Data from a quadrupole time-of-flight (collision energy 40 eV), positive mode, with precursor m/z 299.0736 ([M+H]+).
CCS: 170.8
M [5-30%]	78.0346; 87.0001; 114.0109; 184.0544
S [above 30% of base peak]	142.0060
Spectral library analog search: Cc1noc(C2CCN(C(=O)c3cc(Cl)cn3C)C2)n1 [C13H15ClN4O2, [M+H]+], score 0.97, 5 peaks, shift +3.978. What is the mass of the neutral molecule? 298.0655. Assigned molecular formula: C12H15ClN4OS. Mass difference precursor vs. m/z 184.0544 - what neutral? C5H6ClN. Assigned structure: CC(C)Cc1nnc(NC(=O)c2cc(Cl)cn2C)s1.
